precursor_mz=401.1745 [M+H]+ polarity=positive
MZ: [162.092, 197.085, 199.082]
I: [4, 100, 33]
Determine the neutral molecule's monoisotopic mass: 400.1666. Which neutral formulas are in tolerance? C21H25ClN4O2 (+1.5 ppm), C12H26F5N4O3P (+2.4 ppm), C21H33ClOS2 (+2.7 ppm), C21H27F3O2S (-2.9 ppm), C16H25FN6O3S (-5.2 ppm); 118 CHNOPSFCl formulas within 10 ppm. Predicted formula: C21H25ClN4O2. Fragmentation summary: 197.085 C10H14ClN2+, 162.092 C10H12NO+. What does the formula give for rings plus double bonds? 11. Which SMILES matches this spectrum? CC(=O)Nc1cccc(C(C)NC(=O)N2CCN(c3cccc(Cl)c3)CC2)c1. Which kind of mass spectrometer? Bruker timsTOF Pro 2. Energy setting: 20 eV. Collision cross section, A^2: 191.8.
